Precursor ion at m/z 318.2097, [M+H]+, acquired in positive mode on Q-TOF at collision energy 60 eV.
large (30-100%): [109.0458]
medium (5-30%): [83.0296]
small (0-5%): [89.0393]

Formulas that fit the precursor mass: C16H31NO3S (-0.1 ppm), C17H24FN5 (+2.7 ppm), C16H29ClFN3 (-3.1 ppm), C16H28FNO4 (+6.9 ppm); 8 CHNOPSFCl formulas within 10 ppm
Provide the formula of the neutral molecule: C17H24FN5
Formula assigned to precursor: C17H25FN5+
Identify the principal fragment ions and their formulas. 109.0458 C7H6F+
Substructure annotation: tertiary amine; benzene ring; aryl fluoride
Structure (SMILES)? CC(C)(C)n1nnnc1CN(Cc1cccc(F)c1)C1CCC1
Can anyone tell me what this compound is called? N-[(1-tert-butyl-1H-1,2,3,4-tetrazol-5-yl)methyl]-N-[(3-fluorophenyl)methyl]cyclobutanamine
